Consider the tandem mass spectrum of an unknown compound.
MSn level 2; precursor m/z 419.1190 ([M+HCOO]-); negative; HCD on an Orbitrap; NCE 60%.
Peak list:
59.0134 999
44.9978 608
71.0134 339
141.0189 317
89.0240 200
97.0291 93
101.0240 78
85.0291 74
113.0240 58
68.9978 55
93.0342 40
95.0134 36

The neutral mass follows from [M+HCOO]- as 419.1190 - 44.9982 = 374.1208 Da.
5 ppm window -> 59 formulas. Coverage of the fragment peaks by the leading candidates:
C14H24F2O7S -0.8 ppm, 100%
C16H22O10 -1.3 ppm, 100%
C10H23N4O9P +1.4 ppm, 100%
C12H18F4N4O5 -1.4 ppm, 100%
C13H14N10O4 +2.3 ppm, 100%
Coverage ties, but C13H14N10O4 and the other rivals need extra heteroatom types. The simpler C16H22O10 is right (-1.3 ppm; RDBE 6).
Product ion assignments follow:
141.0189 C6H5O4-, loss of C11H18O8
101.0240 C4H5O3-, loss of C13H18O9
97.0291 C5H5O2-, loss of C12H18O10
89.0240 C3H5O3-, loss of C14H18O9
71.0134 C3H3O2-, loss of C14H20O10
59.0134 C2H3O2-, loss of C15H20O10; acetate or sugar cross-ring ion
44.9978 CHO2-, loss of C16H22O10
Suggested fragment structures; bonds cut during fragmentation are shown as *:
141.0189 *OC=C1C(=O)OCCC1(*)O
101.0240 *C(O)C(O)C(*)CO
71.0134 *CCOC(*)=O
Natural-product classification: Terpenoids > Monoterpenoids > Secoiridoid monoterpenoids
What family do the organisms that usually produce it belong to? Gentianaceae
Which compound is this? Swertiamarin, C16H22O10, SMILES C=CC1C(OC2OC(CO)C(O)C(O)C2O)OC=C2C(=O)OCCC21O.
